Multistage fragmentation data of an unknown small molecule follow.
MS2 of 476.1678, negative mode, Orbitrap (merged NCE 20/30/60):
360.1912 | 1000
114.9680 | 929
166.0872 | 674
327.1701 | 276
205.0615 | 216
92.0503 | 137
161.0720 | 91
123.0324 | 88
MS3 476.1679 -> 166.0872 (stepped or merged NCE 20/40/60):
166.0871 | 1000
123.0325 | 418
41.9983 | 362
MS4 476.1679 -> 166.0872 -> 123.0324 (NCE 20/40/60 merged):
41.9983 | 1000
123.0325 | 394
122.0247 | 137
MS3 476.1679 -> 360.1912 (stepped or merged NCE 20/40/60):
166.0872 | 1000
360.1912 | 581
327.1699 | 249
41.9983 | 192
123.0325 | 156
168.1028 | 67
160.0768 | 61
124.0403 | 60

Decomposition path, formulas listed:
C23H30N3O4S2- -(C14H18N2O2S2)-> C9H12NO2- -(C3H7)-> C6H5NO2-
C23H30N3O4S2- -(C4H4S2)-> C19H26N3O4-
adduct: [M-H]-
formula: C23H31N3O4S2
class: Organic acids and derivatives > Carboxylic acids and derivatives > Amino acids, peptides, and analogues
smiles: c1(SCC(C(=O)NO)C(CC(C)C)C(=O)NC(Cc2ccccc2)C(=O)NC)cccs1
name: batimastat
